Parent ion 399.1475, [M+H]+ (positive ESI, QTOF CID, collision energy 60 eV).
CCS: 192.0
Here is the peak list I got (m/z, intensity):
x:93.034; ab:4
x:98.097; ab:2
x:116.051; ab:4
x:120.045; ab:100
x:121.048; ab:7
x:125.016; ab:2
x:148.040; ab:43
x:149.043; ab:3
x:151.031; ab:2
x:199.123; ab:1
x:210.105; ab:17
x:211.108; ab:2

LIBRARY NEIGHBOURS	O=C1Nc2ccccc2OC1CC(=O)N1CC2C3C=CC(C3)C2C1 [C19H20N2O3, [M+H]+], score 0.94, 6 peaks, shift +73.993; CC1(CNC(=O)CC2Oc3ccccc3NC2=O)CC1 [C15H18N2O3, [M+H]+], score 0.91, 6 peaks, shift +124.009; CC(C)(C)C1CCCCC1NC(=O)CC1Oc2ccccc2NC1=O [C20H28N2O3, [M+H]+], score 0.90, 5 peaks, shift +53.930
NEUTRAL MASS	398.1397
CANDIDATE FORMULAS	C22H23ClN2O3 (+1.3 ppm), C12H18N10O6 (-2.1 ppm), C13H16F2N10O3 (+6.9 ppm), C17H21ClF2N6O (-7.8 ppm); 151 CHNOPSFCl formulas within 10 ppm
FORMULA	C22H23ClN2O3
FRAGMENTS	210.105 C12H17ClN+, 148.040 C8H6NO2+, 120.045 C7H6NO+, 116.051 C8H6N+, 93.034 C6H5O+
GROUPS	amide, lactam, benzene ring, piperidine, aryl chloride
SMILES	N1C(=O)C(CC(=O)N2CCC(C)(c3cccc(Cl)c3)CC2)Oc2ccccc21
